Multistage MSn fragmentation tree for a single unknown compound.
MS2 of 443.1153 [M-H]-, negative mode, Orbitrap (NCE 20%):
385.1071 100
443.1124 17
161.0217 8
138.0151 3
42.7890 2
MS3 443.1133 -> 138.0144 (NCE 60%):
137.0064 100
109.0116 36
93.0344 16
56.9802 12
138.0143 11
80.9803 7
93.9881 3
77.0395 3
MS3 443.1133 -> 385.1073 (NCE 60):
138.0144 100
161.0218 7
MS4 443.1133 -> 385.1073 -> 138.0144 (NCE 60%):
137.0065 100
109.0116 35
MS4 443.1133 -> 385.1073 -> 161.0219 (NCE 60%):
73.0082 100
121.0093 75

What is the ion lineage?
C21H22F3O5S- -(C14H16F3O4)-> C7H6OS-
C21H22F3O5S- -(C2H2O2)-> C19H20F3O3S- -(C12H14F3O2)-> C7H6OS-
C21H22F3O5S- -(C2H2O2)-> C19H20F3O3S- -(C12H16O2S)-> C7H4F3O-
Q: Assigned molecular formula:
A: C21H23F3O5S
Q: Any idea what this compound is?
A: Seladelpar
Q: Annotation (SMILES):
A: CCOC(COc1ccc(C(F)(F)F)cc1)CSc1ccc(OCC(=O)O)c(C)c1
